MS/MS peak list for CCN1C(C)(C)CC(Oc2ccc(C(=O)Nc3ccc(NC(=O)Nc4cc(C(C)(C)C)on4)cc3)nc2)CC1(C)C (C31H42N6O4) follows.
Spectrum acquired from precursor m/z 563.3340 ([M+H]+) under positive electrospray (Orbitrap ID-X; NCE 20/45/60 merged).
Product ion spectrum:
[563.3343,16%] = C31H43N6O4+|[275.1510,16%] = C14H19N4O2+|[168.1748,10%] = C11H22N+|[141.1022,12%] = C7H13N2O+|[140.0342,10%]|[112.1119,11%] = C7H14N+|[86.0962,100%] = C5H12N+|[58.0650,12%] = C3H8N+
